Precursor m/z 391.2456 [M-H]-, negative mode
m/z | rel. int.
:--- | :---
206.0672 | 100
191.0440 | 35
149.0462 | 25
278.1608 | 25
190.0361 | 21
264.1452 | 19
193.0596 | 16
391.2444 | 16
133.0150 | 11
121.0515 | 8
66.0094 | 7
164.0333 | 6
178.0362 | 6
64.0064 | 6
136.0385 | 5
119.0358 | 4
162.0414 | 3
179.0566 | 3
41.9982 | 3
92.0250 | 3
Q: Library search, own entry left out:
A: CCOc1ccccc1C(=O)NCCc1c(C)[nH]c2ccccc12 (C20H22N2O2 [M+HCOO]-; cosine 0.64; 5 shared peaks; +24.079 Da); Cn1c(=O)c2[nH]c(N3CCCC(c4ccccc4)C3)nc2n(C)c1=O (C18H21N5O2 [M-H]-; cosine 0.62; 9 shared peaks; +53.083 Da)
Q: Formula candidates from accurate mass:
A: C14H33ClN10O (+0.4 ppm), C17H34F2N6S (-1.3 ppm), C18H36N2O7 (+1.6 ppm), C19H32N6O3 (-1.8 ppm), C20H41O3PS (+3.8 ppm); 17 CHNOPSFCl formulas within 5 ppm
Q: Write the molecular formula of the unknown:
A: C19H32N6O3
Q: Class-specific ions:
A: 41.9982 = cyanate
Q: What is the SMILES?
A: CC(C)CCNC(=O)Cn1c(NCCC(C)C)nc2c1c(=O)n(C)c(=O)n2C
Q: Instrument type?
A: Orbitrap ID-X, MSn scans merged into one pseudo-MS2
Q: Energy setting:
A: NCE 20/40/45/60 merged
